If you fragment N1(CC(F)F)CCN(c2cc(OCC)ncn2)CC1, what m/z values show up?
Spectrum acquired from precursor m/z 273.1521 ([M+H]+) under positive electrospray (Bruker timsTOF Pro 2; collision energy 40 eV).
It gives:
94.029:7 97.040:8 108.062:11 111.056:15 138.067:42 164.082:9 200.100:11 245.121:100
Ion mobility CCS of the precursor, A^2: 162.7
